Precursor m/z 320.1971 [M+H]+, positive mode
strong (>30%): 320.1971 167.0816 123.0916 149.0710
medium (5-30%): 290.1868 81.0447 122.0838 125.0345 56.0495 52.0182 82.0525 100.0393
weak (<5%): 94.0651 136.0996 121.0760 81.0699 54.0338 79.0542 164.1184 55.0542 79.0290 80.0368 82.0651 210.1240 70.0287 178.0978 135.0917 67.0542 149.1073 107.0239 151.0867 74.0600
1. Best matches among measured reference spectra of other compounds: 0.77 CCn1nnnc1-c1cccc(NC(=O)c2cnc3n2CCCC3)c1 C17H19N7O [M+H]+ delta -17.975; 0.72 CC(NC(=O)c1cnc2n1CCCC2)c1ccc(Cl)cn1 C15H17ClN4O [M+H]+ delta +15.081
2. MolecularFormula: C17H25N3O3
3. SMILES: O=C(c1cnc2n1CCCC2)N1CCOC2(CCOCC2)CC1
4. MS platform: Orbitrap ID-X, MSn scans merged into one pseudo-MS2
5. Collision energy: stepped or merged NCE 20/40/60/75
